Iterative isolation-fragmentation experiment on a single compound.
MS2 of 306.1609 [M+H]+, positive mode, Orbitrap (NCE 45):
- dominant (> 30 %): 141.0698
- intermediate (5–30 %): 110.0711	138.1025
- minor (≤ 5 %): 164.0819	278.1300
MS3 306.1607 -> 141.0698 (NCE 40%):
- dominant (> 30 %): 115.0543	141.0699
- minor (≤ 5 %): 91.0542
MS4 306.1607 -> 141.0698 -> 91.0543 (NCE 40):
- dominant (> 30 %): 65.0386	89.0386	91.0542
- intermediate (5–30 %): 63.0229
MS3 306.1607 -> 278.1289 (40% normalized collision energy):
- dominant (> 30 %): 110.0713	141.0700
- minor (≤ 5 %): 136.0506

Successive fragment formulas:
C19H20N3O+ -(C8H11N3O)-> C11H9+ -(C4H2)-> C7H7+
C19H20N3O+ -(C2H4)-> C17H16N3O+
Question: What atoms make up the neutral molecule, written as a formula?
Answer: C19H19N3O
Question: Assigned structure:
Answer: O=C(Cc1ccc2ccccc2c1)Nc1cc(C2CCC2)[nH]n1
Question: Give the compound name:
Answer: CDK5 inhibitor 20-223
